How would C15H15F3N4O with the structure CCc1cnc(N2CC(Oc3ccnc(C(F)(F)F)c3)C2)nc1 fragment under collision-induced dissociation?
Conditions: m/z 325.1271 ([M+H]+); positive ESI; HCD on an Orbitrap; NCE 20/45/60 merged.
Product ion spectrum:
peaks = {109.076: (0.027, "C6H9N2+"), 121.063: (0.043, "C6H7N3+"), 124.087: (0.063, "C6H10N3+"), 125.071: 0.160, 134.071: (0.035, "C7H8N3+"), 136.087: (0.633, "C7H10N3+"), 147.079: (0.085, "C8H9N3+"), 148.087: (0.094, "C8H10N3+"), 150.102: (0.026, "C8H12N3+"), 162.103: (0.245, "C9H12N3+"), 176.032: (0.025, "C7H5F3NO+"), 182.041: (0.086, "C9H6F2NO+"), 200.052: 0.027, 202.047: (0.044, "C9H7F3NO+"), 283.117: (0.033, "C13H14F3N4+"), 325.127: (1.000, "C15H16F3N4O+")}
